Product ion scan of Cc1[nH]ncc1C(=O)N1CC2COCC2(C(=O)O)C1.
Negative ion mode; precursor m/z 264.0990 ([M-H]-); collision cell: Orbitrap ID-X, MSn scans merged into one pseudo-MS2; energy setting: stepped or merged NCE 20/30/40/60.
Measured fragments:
ABUNDANT, 30-100%:
81.046; 156.066; 190.098; 264.098
LESS ABUNDANT, 5-30%:
40.019; 41.998; 124.051; 150.067; 220.109
LOW ABUNDANCE, 0-5%:
65.998; 80.050; 82.066; 134.036; 162.067
